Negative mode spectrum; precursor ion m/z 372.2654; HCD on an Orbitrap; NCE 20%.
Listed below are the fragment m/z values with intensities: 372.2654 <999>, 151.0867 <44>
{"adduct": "[M-H]-", "neutral_mass": "373.2729", "candidate_formulas": "C12H33F2N9O2 (+0.4 ppm), C22H35N3O2 (-0.7 ppm), C17H35F4N3O (+2.8 ppm), C19H36FN3O3 (-3.7 ppm); 7 CHNOPSFCl formulas within 5 ppm", "formula": "C22H35N3O2", "groups": "amide, piperidine", "smiles": "Cc1[nH]c(C(=O)N2CCC(CC(=O)NC3CCCCCC3)CC2)c(C)c1C"}
